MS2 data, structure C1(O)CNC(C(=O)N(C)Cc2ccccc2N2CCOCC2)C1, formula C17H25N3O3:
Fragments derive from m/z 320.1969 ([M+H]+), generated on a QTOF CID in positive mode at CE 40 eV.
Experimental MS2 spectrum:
weak (below 5%): [86.0605 131.0742 133.0890]
medium (5-30%): [118.0656 120.0814 146.0975 148.1129]
strong (above 30% of base peak): [176.1079]
